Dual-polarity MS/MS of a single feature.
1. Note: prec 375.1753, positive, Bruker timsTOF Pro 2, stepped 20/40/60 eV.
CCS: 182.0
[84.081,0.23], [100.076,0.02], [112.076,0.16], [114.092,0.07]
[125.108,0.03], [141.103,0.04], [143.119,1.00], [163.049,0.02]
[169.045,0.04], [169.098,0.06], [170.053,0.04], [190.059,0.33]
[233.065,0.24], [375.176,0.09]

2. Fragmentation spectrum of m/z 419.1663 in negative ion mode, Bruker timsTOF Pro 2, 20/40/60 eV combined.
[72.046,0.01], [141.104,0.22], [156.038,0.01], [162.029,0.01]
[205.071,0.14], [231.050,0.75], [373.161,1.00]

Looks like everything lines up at 374.1680 from 375.1753 as [M+H]+, 374.1681 from 419.1663 as [M+HCOO]- neutral.
Formula	C15H21F3N6O2
Fragments	from the [M+HCOO]- precursor, 373.161 C15H20F3N6O2-, 231.050 C8H6F3N4O-, 205.071 C7H8F3N4-, 141.104 C7H13N2O-
Smiles	CNC(=O)C1CCCN(C(=O)NCCNc2nccc(C(F)(F)F)n2)C1
